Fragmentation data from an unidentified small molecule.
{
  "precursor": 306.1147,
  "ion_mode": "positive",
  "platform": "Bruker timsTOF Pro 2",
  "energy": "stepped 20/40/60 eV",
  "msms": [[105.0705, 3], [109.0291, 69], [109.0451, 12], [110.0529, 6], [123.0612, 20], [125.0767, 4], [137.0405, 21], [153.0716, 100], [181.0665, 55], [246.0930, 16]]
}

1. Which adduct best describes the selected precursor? [M+H]+
2. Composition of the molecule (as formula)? C16H16FNO4
3. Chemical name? methyl 2-(4-fluoro-3-methylphenyl)-2-[(5-methylfuran-2-yl)formamido]acetate
4. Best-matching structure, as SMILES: COC(=O)C(NC(=O)c1ccc(C)o1)c1ccc(F)c(C)c1
